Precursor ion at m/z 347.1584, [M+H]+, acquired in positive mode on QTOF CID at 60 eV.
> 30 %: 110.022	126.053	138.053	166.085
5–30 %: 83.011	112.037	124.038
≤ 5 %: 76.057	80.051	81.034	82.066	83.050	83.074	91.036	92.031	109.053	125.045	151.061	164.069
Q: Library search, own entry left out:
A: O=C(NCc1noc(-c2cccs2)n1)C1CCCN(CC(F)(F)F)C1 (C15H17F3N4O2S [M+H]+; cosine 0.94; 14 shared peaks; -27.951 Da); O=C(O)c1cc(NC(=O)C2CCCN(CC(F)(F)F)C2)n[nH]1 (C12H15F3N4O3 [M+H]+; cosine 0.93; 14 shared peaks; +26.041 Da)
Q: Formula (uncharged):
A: C16H21F3N2O3
Q: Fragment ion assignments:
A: 166.085 C7H11F3N+, 138.053 C5H7F3N+, 126.053 C4H7F3N+, 112.037 C3H5F3N+, 110.022 C3H3F3N+
Q: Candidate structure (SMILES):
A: O=C(C1CCCN(CC(F)(F)F)C1)N1CCOC(c2ccco2)C1
